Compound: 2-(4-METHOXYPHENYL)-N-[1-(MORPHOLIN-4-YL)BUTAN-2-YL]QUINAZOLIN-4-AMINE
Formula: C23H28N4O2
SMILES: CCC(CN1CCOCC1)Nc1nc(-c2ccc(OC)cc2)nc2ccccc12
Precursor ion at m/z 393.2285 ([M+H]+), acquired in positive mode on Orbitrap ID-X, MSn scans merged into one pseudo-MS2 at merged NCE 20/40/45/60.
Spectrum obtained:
393.229 / 80
306.160 / 60
276.113 / 5
252.113 / 21
237.102 / 21
237.090 / 4
235.087 / 12
234.103 / 15
222.079 / 9
209.095 / 11
194.084 / 14
142.122 / 100
100.075 / 44
70.065 / 6
56.049 / 22
55.054 / 5
